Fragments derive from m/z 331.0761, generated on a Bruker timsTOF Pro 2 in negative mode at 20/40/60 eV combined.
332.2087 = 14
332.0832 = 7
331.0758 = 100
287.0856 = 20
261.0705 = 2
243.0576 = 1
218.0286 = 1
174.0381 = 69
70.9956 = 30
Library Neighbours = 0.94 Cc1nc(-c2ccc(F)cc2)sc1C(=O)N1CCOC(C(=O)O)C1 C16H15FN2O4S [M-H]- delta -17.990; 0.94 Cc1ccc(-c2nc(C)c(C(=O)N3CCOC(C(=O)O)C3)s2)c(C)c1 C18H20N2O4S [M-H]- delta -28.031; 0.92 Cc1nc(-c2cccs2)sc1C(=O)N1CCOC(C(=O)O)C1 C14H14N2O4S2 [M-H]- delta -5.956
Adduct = [M-H]-
Formula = C16H16N2O4S
Fragments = 287.0856 C15H15N2O2S-, 174.0381 C10H8NS-
Smiles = c1cccc(-c2nc(C)c(C(=O)N3CCOC(C(=O)O)C3)s2)c1
